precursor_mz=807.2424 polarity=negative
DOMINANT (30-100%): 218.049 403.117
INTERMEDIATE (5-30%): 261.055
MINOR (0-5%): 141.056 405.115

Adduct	[2M-H]-
Formula	C19H21ClN4O4
Precursor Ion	C38H41Cl2N8O8-
Groups	carboxylic acid; amide; benzene ring; aryl chloride
Smiles	C1CC(CC(=O)O)(NC(=O)c2nc(C3CC3)n(-c3ccccc3Cl)n2)CCO1
Instrument	Bruker timsTOF Pro 2
Collision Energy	60 eV
Ccs	269.8
